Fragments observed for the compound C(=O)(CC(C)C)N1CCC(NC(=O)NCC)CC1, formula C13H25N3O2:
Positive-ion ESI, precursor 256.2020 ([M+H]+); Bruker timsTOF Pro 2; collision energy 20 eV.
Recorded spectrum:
84.0809;60,85.0650;6,101.1078;53,127.0876;59,168.1388;27,172.1449;31,185.1656;100,211.1445;81,256.2026;12
